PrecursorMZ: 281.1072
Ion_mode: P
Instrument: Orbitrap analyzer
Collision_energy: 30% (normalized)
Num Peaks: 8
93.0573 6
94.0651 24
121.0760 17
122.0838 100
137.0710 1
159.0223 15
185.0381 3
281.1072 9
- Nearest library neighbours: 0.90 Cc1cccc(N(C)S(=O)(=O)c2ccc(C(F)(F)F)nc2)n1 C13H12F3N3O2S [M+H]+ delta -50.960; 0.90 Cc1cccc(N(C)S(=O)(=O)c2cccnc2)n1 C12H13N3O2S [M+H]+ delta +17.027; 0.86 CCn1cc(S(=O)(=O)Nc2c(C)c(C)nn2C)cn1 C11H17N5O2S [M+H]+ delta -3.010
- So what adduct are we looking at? [M+H]+
- Empirical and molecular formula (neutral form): C12H16N4O2S
- Write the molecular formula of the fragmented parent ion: C12H17N4O2S+
- SMILES: C(C)n1cc(S(=O)(=O)N(C)c2cccc(C)n2)cn1
- State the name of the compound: 1-ethyl-N-methyl-N-(6-methylpyridin-2-yl)-1H-pyrazole-4-sulfonamide
